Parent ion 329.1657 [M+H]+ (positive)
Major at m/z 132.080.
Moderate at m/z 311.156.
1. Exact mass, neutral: 328.1587
2. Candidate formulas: C19H21FN2O2 (-0.9 ppm), C11H23ClF2N6O (-1.7 ppm), C13H27Cl2FN4 (-3.8 ppm), C14H24N4O3S (+4.6 ppm); 22 CHNOPSFCl formulas within 5 ppm
3. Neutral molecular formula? C19H21FN2O2
4. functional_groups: alcohol, urea, benzene ring, aryl fluoride
5. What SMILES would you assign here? CC(Cc1ccccc1F)NC(=O)NC1Cc2ccccc2C1O
6. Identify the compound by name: rac-1-[1-(2-fluorophenyl)propan-2-yl]-3-[(1R,2R)-1-hydroxy-2,3-dihydro-1H-inden-2-yl]urea
7. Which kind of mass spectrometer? Orbitrap ID-X
8. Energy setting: NCE 15%
